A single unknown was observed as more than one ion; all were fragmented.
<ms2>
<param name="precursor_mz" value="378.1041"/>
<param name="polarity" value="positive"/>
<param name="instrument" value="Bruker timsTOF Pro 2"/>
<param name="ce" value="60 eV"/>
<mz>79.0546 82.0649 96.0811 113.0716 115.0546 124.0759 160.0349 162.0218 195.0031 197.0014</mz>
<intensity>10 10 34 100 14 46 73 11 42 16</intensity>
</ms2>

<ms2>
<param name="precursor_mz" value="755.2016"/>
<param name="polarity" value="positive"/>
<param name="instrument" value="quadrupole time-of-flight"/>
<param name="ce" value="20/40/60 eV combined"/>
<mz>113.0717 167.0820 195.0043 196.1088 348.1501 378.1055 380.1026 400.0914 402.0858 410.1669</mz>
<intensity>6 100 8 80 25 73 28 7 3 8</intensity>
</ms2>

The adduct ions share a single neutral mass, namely 377.0968 from 378.1041 as [M+H]+; 377.0972 from 755.2016 as [2M+H]+.
formula	C18H20ClN3O2S
fragments	from the [2M+H]+ precursor, 196.1088 C9H14N3O2+; 167.0820 C8H11N2O2+; 113.0717 C5H9N2O+
smiles	Cc1c(CNC(=O)N2CCC3(CNC(=O)C3)C2)sc2ccc(Cl)cc12
